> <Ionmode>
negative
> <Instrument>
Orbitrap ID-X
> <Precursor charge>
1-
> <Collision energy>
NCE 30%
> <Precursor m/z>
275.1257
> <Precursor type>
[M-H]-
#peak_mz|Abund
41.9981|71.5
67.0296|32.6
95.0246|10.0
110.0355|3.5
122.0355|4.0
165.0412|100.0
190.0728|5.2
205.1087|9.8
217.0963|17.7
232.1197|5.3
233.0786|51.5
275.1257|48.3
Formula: C12H16N6O2. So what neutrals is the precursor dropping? C3H6 (propene) to 233.0786, CHNO (isocyanic acid) to 232.1197. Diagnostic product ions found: 41.9981 = cyanate. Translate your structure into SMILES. O=C(Nc1cnn(CC(N)=O)c1)c1ccnn1C(C)C.
